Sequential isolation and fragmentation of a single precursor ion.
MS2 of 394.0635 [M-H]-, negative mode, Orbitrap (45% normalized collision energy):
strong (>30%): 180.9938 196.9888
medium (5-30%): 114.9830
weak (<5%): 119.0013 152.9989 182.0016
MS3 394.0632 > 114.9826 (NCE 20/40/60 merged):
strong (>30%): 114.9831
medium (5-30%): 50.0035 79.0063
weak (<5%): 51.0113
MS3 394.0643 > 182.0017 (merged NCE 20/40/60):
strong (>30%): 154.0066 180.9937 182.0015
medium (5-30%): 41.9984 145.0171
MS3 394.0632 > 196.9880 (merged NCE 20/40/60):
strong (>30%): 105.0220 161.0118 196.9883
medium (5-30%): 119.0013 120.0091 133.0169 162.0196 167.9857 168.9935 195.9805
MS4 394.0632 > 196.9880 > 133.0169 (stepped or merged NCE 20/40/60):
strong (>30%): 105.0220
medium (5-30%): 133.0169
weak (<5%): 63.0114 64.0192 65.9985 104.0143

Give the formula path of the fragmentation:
C17H17ClN3O4S- -(C9H12N2O2S)-> C8H5ClNO2-
FORMULA: C17H18ClN3O4S
SMILES: c1(CN(C(C)C)S(=O)(=O)c2cc3c(cc2Cl)NC(=O)CO3)ccccn1
